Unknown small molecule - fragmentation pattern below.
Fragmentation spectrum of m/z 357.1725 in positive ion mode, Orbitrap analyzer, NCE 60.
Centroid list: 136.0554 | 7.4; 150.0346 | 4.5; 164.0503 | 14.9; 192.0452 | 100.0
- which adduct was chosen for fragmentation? [M+H]+
- Formula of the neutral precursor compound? C19H21FN4O2
- Molecular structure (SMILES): C1CCC(c2ccnn2C)CN1C(=O)c1cc2c(cc1F)NC(=O)CC2
